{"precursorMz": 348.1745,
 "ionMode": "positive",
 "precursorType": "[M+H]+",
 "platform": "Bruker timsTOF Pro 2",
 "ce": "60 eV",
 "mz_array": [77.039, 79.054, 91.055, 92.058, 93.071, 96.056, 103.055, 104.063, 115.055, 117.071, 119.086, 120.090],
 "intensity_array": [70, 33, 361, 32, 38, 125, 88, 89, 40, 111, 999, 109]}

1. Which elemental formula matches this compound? C18H25N3O2S
2. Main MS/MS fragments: 119.086 C9H11+, 117.071 C9H9+, 104.063 C8H8+, 103.055 C8H7+, 96.056 C4H6N3+, 93.071 C7H9+, 91.055 C7H7+, 77.039 C6H5+
3. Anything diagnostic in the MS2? 91.055 = benzyl/tropylium; 77.039 = phenyl
4. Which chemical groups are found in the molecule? sulfone; benzene ring
5. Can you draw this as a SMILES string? Cc1cc(C)cc(CS(=O)(=O)c2nnc(C)n2C2CCCCC2)c1
